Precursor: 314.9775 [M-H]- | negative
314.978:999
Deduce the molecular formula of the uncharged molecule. C14H9BrN2O2
Instrument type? Orbitrap ID-X
CE: NCE 20%
